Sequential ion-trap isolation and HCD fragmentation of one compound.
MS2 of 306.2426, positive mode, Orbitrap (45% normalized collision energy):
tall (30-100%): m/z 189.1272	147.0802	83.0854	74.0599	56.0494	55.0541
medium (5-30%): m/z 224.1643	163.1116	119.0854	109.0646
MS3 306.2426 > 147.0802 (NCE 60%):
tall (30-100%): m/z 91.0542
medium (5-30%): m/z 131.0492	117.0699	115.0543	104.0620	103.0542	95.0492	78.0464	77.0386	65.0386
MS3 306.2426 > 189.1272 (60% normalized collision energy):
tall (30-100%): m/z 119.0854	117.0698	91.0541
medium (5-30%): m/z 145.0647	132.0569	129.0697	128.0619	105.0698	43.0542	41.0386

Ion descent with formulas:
C19H32NO2+ -(C9H21NO)-> C10H11O+
C19H32NO2+ -(C6H15NO)-> C13H17O+
adduct: [M+H]+
formula: C19H31NO2
smiles: Cc1ccc(C(C)C)c(OCC(O)CNC2CCCCC2)c1
